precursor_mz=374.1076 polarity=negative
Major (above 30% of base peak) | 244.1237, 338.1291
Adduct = [M+Cl]-
Neutral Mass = 339.1383
Candidate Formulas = C19H18FN3O2 (-0.3 ppm), C11H22FN5O4S (+1.6 ppm), C8H20F3N5O6 (+4.8 ppm); 28 CHNOPSFCl formulas within 5 ppm
Formula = C19H18FN3O2
Name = 3-[3-(4-FLUOROPHENYL)-1H-PYRAZOL-5-YL]-1-(FURAN-3-CARBONYL)PIPERIDINE
Smiles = O=C(c1ccoc1)N1CCCC(c2cc(-c3ccc(F)cc3)n[nH]2)C1
Instrument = Orbitrap ID-X
Collision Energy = NCE 15/20/60 merged
